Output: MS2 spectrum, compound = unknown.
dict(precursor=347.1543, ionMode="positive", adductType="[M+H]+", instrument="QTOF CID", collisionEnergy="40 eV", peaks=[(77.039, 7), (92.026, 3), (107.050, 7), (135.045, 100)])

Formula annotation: C17H22N4O2S
Please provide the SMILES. CCc1nsc(N2CCCN(C(=O)c3ccc(OC)cc3)CC2)n1
